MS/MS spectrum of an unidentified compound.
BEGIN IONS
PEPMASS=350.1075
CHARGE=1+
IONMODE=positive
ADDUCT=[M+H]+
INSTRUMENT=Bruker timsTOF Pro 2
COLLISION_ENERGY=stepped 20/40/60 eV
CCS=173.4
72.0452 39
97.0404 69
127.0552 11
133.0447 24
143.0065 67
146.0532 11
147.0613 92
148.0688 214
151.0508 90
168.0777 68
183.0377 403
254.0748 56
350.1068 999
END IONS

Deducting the [M+H]+ adduct from the precursor gives 350.1075 - 1.0073 = 349.1002 Da.
Taking C17H17ClFN3O2 from the 84 candidates at 10 ppm (+2.6 ppm error, RDBE 10).
Main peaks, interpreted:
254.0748 C13H14ClFNO+, loss of C4H4N2O
183.0377 C10H9ClF+, loss of C7H9N3O2
168.0777 C7H10N3O2+, loss of C10H8ClF
151.0508 C7H7N2O2+, loss of C10H11ClFN
148.0688 C10H9F+, loss of C7H9ClN3O2
147.0613 C10H8F+, loss of C7H10ClN3O2
143.0065 C7H5ClF+, loss of C10H13N3O2
Cleaved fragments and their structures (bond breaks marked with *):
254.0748 *CCC(=O)NC1CCCc2c(F)cc(Cl)cc21
183.0377 *C1CCCc2c(F)cc(Cl)cc21
168.0777 *NC(=O)CCn1cnccc1=O
151.0508 *C(=O)CCn1cnccc1=O
The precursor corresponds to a C17H17ClFN3O2 species with structure C1CCc2c(F)cc(Cl)cc2C1NC(=O)CCn1cnccc1=O.
